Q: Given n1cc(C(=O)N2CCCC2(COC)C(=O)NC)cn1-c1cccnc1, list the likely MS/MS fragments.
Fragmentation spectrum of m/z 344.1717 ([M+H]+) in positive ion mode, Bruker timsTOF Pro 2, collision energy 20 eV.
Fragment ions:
164.115 4
172.047 13
172.051 18
172.056 9
189.056 7
189.068 3
207.022 4
220.112 10
242.132 5
259.086 7
285.137 100
286.131 8
312.145 6
344.170 61
Collision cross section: 188.9
